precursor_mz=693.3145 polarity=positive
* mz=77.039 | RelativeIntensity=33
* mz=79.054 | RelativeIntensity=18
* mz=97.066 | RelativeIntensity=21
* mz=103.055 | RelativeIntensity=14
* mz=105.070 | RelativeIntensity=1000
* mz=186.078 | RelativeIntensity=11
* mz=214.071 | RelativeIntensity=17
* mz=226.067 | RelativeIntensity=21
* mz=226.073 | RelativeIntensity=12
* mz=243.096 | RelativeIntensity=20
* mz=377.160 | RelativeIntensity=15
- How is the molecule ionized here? [2M+H]+
- Proposed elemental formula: C18H22N2O5
- Composition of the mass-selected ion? C36H45N4O10+
- Top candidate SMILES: Cc1ccc(CN2CC(C(=O)N3CCOC(C(=O)O)C3)CC2=O)cc1
- Instrument: Bruker timsTOF Pro 2
- CE: 60 eV
- CCS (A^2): 252.0
